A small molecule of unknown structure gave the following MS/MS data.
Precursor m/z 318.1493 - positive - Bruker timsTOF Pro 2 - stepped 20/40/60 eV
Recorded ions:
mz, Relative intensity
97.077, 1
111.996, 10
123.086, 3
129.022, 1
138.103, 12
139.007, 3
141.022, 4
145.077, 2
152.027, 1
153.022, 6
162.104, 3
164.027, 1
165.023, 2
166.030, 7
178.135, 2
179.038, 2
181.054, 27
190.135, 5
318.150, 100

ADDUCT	[M+H]+
FRAGMENTS	181.054 C9H10ClN2+, 138.103 C7H12N3+, 111.996 C5H3ClN+
FORMULA	C16H20ClN5
GROUPS	aniline nitrogen, pyridine, pyrrolidine, pyrimidine, aryl chloride
SMILES	CCc1cc(NC2CCN(c3ncccc3Cl)C2)nc(C)n1
